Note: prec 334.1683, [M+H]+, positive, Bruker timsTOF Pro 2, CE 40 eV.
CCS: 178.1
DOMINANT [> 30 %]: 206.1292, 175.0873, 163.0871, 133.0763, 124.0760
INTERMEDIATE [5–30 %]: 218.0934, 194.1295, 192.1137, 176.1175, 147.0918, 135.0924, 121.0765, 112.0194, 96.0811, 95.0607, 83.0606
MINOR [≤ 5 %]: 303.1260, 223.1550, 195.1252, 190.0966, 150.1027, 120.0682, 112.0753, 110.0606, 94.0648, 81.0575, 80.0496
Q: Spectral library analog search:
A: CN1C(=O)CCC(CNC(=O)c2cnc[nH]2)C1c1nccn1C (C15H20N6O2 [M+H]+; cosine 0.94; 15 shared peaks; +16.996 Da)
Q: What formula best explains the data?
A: C16H20FN5O2
Q: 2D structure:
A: c1(F)c[nH]c(C(=O)NCC2CCC(=O)N(C)C2c2nccn2C)c1
